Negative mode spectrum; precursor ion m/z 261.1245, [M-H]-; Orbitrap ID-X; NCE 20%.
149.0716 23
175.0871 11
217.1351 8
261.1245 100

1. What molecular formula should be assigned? C14H18N2O3
2. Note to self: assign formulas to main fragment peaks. 217.1351 C13H17N2O-, 175.0871 C10H11N2O-, 149.0716 C8H9N2O-
3. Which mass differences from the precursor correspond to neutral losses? CO2 (carbon dioxide) to 217.1351
4. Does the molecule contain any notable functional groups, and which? carboxylic acid, amide, pyridine
5. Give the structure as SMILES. Cc1cc(C)nc(C(=O)NC2CC(CC(=O)O)C2)c1
